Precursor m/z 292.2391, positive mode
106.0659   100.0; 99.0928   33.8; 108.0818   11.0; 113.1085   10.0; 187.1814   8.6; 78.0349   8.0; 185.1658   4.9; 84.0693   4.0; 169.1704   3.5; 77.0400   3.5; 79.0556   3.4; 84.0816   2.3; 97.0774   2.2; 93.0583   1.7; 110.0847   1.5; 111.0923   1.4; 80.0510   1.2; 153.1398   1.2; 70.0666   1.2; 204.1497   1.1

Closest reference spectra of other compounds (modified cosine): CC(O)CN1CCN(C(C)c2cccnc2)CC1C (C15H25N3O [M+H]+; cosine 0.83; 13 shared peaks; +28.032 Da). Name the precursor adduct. [M+H]+. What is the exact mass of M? 291.2311. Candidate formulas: C14H30FN3O2 (-1.3 ppm), C17H29N3O (+2.6 ppm), C16H34ClNO (-3.7 ppm), C14H33N3OS (-9.0 ppm); 6 CHNOPSFCl formulas within 10 ppm. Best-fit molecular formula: C17H29N3O. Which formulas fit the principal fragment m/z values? 108.0818 C7H10N+; 106.0659 C7H8N+; 99.0928 C5H11N2+. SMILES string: CC(c1cccnc1)N1CCN(CC(O)C(C)(C)C)CC1. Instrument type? Bruker timsTOF Pro 2. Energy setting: 40 eV. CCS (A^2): 179.8.
